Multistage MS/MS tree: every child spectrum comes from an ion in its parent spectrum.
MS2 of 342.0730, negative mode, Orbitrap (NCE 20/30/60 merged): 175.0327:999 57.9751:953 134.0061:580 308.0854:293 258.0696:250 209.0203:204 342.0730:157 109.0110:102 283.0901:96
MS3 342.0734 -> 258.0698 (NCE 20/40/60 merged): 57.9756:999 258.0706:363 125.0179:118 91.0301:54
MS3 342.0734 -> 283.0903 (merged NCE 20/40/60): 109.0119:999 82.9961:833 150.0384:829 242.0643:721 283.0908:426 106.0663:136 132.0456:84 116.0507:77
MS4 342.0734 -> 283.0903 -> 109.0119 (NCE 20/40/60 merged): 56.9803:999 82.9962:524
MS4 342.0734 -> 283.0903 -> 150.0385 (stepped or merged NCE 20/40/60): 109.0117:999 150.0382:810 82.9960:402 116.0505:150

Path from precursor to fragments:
C17H16N3OS2- -(C4H4S)-> C13H12N3OS-
C17H16N3OS2- -(CHNS)-> C16H15N2OS- -(C8H7NO)-> C8H8NS-
{"adduct": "[M-H]-", "formula": "C17H17N3OS2", "smiles": "CC1=C(C(=O)Nc2ccccc2C)C(c2cccs2)NC(=S)N1", "name": "6-methyl-N-(2-methylphenyl)-4-(2-thienyl)-2-thioxo-1,2,3,4-tetrahydro-5-pyrimidinecarboxamide"}
